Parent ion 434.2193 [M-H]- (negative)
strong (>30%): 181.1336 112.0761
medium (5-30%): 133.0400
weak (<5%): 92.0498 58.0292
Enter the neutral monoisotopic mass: 435.2270. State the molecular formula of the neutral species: C24H29N5O3. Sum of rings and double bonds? 13. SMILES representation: c1cccc(NC(=O)Nc2ccc(NC(=O)N3CCCC(C(=O)NCC4CC4)C3)cc2)c1. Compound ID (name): N3-(CYCLOPROPYLMETHYL)-N1-{4-[(PHENYLCARBAMOYL)AMINO]PHENYL}PIPERIDINE-1,3-DICARBOXAMIDE. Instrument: Orbitrap ID-X. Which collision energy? NCE 60%.
